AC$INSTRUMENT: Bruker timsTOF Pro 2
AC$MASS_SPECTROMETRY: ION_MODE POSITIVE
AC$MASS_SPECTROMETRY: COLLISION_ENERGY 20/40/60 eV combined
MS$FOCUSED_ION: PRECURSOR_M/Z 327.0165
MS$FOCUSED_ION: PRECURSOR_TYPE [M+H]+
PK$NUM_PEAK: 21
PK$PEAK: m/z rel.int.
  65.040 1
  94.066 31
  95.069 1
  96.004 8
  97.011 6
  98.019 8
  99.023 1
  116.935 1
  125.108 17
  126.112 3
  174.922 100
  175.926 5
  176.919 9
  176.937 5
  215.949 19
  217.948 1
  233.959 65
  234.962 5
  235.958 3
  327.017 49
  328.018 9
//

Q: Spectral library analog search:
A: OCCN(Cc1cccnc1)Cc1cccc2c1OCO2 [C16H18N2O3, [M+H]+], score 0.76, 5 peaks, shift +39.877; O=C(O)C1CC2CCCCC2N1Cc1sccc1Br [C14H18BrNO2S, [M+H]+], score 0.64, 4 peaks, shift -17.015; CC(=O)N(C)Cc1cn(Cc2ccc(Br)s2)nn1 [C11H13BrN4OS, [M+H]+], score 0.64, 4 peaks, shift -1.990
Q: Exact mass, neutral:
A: 326.0088
Q: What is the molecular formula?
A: C13H15BrN2OS
Q: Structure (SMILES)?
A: CN(C(=O)Cc1cscc1Br)C1CCCC1C#N
